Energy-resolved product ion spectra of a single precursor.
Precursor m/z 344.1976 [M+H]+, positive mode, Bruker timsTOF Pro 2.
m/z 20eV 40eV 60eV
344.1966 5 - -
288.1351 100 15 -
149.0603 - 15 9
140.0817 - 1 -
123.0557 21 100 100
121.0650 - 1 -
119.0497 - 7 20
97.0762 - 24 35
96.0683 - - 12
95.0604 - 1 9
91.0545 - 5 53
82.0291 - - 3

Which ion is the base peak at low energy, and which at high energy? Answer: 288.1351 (C15H18N3O3+) and 123.0557 (C6H7N2O+), respectively.
1. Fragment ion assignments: 288.1351 C15H18N3O3+; 149.0603 C9H9O2+; 123.0557 C6H7N2O+; 119.0497 C8H7O+; 97.0762 C5H9N2+; 96.0683 C5H8N2+; 91.0545 C7H7+
2. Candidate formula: C19H25N3O3
3. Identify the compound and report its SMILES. Cc1nn(C(C)(C)C)c(C)c1C(=O)NCCc1ccc2c(c1)OCO2
